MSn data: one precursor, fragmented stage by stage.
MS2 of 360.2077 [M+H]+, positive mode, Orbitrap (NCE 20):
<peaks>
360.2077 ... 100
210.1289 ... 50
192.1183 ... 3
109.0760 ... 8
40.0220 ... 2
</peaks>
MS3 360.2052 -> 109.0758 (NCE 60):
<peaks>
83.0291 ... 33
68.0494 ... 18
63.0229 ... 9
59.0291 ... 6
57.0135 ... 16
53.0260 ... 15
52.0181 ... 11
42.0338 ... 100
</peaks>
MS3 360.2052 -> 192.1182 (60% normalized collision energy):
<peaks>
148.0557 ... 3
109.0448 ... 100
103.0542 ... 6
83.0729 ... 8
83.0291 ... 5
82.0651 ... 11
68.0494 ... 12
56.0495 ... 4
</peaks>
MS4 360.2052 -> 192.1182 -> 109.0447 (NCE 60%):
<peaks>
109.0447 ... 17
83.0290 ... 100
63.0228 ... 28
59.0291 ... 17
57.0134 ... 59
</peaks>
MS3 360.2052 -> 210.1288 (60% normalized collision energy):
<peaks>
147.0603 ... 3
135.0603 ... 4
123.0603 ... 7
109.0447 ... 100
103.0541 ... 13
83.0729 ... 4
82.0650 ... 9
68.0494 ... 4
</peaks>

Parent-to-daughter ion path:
C20H27FN3O2+ -(C14H18FNO2)-> C6H9N2+
C20H27FN3O2+ -(C8H12N2O2)-> C12H15FN+ -(C5H9N)-> C7H6F+
C20H27FN3O2+ -(C8H10N2O)-> C12H17FNO+
1. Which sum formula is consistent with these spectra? C20H26FN3O2
2. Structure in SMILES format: Cc1n[nH]c(C)c1CCC(=O)N1CCC(CO)(Cc2ccc(F)cc2)C1
